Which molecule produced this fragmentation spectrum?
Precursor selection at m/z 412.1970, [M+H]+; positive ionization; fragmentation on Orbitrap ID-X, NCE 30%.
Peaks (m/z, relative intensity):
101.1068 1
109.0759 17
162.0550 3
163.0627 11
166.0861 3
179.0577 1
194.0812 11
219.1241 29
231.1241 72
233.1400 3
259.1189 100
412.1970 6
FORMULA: C21H25N5O4
SMILES: c1(C)cc(C)n(-c2nc(C)c(C)c(=O)n2CC(=O)Nc2ccc(OC)cc2OC)n1
